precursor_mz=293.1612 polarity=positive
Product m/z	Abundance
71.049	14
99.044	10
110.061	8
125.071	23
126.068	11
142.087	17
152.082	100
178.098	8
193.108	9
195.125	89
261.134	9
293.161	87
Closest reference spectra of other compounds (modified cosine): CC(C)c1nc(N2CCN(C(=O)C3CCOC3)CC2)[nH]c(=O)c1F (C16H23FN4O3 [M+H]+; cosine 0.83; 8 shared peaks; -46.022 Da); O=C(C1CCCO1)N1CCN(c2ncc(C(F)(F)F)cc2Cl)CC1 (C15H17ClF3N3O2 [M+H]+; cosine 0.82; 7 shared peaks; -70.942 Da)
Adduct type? [M+H]+
Which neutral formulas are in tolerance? C14H20N4O3 (+1.3 ppm), C12H25N2O4P (-4.3 ppm), C9H20F4N4O2 (+5.8 ppm), C14H20F4N2 (-8.0 ppm), C12H19F3N4O (+9.7 ppm); 14 CHNOPSFCl formulas within 10 ppm
What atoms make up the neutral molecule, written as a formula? C14H20N4O3
Fragment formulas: 195.125 C9H15N4O+, 152.082 C7H10N3O+, 125.071 C6H9N2O+
Structure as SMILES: COC1CC1C(=O)N1CCN(c2nccn(C)c2=O)CC1
Which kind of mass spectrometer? Bruker timsTOF Pro 2
Which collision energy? 20/40/60 eV combined
Collision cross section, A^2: 168.5
